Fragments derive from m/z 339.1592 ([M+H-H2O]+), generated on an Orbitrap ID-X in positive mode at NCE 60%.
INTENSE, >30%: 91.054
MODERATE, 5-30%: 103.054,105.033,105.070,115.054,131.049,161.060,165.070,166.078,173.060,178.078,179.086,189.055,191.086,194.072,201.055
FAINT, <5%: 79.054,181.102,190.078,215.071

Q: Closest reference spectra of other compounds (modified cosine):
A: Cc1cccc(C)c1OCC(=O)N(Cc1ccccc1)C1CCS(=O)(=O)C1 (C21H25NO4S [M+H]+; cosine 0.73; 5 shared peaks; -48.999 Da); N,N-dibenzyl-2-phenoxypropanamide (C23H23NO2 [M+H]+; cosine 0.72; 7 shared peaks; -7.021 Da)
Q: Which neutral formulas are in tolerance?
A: C17H20F4N4 (+0.2 ppm), C21H24O5 (+0.3 ppm), C12H18F2N10O (-2.3 ppm); 30 CHNOPSFCl formulas within 5 ppm
Q: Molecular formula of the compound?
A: C21H24O5
Q: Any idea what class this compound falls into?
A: Phenylpropanoids and polyketides / Stilbenes
Q: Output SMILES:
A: COc1cc(CCc2ccccc2)c(C(=O)O)c2c1CC(C(C)(C)O)O2
